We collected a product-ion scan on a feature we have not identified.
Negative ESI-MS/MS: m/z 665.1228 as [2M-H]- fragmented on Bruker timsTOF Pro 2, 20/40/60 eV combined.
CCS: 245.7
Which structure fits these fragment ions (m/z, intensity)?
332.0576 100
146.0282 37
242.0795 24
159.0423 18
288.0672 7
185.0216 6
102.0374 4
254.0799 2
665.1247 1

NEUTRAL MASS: 333.0646
FRAGMENTS: 288.0672 C13H13F3NOS-; 242.0795 C12H11F3NO-; 146.0282 C5H8NO2S-
FORMULA: C14H14F3NO3S
RDBE: 7
SMILES: c1cc(C(F)(F)F)ccc1CC(=O)NC1(C(=O)O)CCSC1
